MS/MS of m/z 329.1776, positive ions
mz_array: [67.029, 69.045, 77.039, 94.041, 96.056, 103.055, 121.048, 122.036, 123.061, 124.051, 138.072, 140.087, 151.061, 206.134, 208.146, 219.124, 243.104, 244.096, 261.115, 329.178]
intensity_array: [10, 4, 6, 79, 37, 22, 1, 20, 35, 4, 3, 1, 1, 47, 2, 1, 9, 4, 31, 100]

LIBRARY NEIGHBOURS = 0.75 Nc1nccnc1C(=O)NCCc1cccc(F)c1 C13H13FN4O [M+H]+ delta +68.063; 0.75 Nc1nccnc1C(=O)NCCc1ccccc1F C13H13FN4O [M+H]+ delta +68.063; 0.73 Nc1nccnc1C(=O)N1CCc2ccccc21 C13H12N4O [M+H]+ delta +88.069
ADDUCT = [M+H]+
CANDIDATE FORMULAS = C18H21FN4O (+1.2 ppm), C18H24N4S (-5.6 ppm), C19H30Cl2 (-6.5 ppm), C8H25ClN10S (+9.2 ppm); 41 CHNOPSFCl formulas within 10 ppm
FORMULA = C18H21FN4O
SMILES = Nc1nccnc1C(=O)N(CCc1cccc(F)c1)C1CCCC1
INSTRUMENT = Bruker timsTOF Pro 2
COLLISION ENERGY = 20/40/60 eV combined
CCS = 172.6
